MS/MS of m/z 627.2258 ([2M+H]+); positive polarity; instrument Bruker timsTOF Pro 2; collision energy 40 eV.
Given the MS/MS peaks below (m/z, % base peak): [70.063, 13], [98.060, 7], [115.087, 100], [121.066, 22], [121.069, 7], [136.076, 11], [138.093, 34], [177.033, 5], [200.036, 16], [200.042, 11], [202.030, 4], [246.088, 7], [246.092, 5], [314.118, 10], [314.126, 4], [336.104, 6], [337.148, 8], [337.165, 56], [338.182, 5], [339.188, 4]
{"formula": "C13H19N3O4S", "precursor_ion": "C26H39N6O8S2+", "smiles": "O=C1CCC(CNS(=O)(=O)N2CCCC2c2ccco2)N1"}
